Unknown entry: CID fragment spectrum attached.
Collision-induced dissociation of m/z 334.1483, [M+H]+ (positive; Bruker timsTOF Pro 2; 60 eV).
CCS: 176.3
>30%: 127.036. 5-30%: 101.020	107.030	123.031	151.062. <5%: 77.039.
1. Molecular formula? C16H17F2N5O
2. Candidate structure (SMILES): C1CC1N(Cc1ccc(F)cc1F)C(=O)c1nc2n(n1)CCCN2
